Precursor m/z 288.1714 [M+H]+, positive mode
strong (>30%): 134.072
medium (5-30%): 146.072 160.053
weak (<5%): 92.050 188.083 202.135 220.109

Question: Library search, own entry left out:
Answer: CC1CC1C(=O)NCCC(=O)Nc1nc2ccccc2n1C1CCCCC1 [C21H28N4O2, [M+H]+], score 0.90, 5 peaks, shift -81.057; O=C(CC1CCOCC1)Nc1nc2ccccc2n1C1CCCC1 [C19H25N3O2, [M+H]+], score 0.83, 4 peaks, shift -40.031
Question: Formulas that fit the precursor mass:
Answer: C11H24F3N3S (-0.6 ppm), C7H23FN7O2P (+2.2 ppm), C16H21N3O2 (+2.6 ppm); 14 CHNOPSFCl formulas within 10 ppm
Question: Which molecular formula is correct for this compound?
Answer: C16H21N3O2
Question: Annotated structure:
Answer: O(C)CCC(=O)Nc1nc2ccccc2n1C1CCCC1
Question: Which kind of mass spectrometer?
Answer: Bruker timsTOF Pro 2
Question: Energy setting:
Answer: 40 eV
Question: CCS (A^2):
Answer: 164.6
